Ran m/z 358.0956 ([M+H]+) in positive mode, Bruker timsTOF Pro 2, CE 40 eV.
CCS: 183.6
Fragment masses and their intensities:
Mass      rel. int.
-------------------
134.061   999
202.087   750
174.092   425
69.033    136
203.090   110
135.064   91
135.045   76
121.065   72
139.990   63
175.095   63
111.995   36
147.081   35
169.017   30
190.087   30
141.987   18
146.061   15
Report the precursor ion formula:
C18H17ClN3O3+
Major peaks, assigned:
202.087 C12H12NO2+, 174.092 C11H12NO+, 139.990 C6H3ClNO+, 134.061 C8H8NO+, 111.995 C5H3ClN+
Seeing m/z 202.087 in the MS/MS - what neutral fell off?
C6H5ClN2O
State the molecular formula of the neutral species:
C18H16ClN3O3
Compound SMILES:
COc1ccc(-c2nc(CCNC(=O)c3ccc(Cl)cn3)co2)cc1
